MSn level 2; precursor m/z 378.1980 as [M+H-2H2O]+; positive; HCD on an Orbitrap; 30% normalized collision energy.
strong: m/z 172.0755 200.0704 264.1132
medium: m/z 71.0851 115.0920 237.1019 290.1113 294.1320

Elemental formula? C21H28BN3O5. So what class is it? Organic acids and derivatives > Carboxylic acids and derivatives > Amino acids, peptides, and analogues. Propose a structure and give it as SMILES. CC(C)CC(NC(=O)C(NC(=O)c1cccc(-c2ccccc2)n1)C(C)O)B(O)O. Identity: Delanzomib.
